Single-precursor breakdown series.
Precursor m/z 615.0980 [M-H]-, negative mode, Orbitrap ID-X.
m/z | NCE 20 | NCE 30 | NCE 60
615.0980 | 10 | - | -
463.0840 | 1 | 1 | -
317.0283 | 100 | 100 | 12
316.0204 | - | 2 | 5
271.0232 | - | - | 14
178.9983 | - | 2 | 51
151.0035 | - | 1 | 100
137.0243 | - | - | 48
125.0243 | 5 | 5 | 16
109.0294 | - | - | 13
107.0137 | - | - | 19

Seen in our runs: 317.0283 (C15H9O8-) tops the low-energy scan, 151.0035 (C7H3O4-) tops the high-energy scan.
1. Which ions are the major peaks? 317.0283 C15H9O8-; 271.0232 C14H7O6-; 178.9983 C8H3O5-; 151.0035 C7H3O4-; 137.0243 C7H5O3-; 125.0243 C6H5O3-; 109.0294 C6H5O2-; 107.0137 C6H3O2-
2. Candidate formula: C28H24O16
3. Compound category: Phenylpropanoids and polyketides > Flavonoids > Flavonoid glycosides
4. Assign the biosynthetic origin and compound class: Shikimates and Phenylpropanoids / Flavonoids / Flavonols
5. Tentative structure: c1(O)cc(O)cc2oc(-c3cc(O)c(O)c(O)c3)c(OC3OC(C)C(O)C(O)C3OC(=O)c3cc(O)c(O)c(O)c3)c(=O)c12
6. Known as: Gallomyricitrin
7. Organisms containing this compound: Phedimus selskianus, Morella rubra
